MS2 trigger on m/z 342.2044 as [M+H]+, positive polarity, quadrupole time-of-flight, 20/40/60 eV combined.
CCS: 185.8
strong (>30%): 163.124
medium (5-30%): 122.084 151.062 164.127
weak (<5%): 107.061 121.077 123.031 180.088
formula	C17H23N7O
smiles	CC1(C)CN(C(=O)c2nc3n(n2)CCCN3)C1c1nccn1C1CC1
